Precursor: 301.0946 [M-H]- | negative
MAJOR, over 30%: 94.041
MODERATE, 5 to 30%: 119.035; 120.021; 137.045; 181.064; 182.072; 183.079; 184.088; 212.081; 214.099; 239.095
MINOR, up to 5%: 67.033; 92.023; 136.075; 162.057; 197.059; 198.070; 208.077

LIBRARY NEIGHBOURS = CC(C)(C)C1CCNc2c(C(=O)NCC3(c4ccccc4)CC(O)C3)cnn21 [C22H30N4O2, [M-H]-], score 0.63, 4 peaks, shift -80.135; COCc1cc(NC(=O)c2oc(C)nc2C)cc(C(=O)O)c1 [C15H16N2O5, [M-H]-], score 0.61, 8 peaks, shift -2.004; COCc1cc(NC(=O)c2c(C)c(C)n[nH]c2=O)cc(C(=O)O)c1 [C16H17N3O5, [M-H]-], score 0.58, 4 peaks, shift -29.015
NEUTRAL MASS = 302.1015
FORMULA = C14H14N4O4
PRECURSOR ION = C14H13N4O4-
FRAGMENTS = 239.095 C13H11N4O-; 214.099 C12H12N3O-; 137.045 C5H5N4O-; 120.021 C5H2N3O-; 94.041 C4H4N3-
SMILES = COCc1cc(NC(=O)c2nccnc2N)cc(C(=O)O)c1
INSTRUMENT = Bruker timsTOF Pro 2
COLLISION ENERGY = 40 eV
CCS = 182.6
